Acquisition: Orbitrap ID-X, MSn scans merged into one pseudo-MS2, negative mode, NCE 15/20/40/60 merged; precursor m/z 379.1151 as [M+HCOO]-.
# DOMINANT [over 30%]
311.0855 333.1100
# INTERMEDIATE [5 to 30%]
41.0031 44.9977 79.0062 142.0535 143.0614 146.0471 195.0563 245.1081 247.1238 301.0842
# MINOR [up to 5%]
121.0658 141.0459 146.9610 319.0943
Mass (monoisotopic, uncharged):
334.1178
Parent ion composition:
C18H15N6O4-
Determine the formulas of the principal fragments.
333.1100 C17H13N6O2-, 301.0842 C16H9N6O-, 146.0471 C6H4N5-, 143.0614 C9H7N2-, 142.0535 C9H6N2-
What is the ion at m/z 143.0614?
C9H7N2-
Which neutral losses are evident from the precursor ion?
CH2O2 (formic acid from the adduct) to 333.1100
Empirical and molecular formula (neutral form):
C17H14N6O2
How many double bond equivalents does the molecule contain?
14
Functional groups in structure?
amide, methoxy, benzene ring, pyridine
In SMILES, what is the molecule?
COc1ccc2nnc(CNC(=O)c3ccc4ncccc4c3)n2n1
